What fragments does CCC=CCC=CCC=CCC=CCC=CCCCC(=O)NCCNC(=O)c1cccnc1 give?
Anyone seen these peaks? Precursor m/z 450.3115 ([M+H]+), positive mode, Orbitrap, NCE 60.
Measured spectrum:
intense: [106.029 [C6H4NO+], 149.071 [C8H9N2O+]]
moderate: [67.054 [C5H7+], 79.054 [C6H7+], 91.054 [C7H7+], 93.070 [C7H9+], 105.070 [C8H9+]]
faint: [78.034 [C5H4N+]]
